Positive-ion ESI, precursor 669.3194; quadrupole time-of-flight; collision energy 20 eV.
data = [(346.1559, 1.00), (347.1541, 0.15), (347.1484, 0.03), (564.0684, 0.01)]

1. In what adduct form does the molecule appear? [2M+Na]+
2. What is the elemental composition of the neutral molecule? C16H22FN3O3
3. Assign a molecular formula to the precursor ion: C32H44F2N6NaO6+
